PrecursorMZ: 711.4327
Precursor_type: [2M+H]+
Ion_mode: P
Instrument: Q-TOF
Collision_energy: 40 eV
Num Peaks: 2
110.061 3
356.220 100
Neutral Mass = 355.2121
Formula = C18H25N7O
Rdbe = 10
Smiles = CCn1nnc(C)c1C(=O)N1CC(c2nc(C3CC3)n[nH]2)C(C2CC2)C1
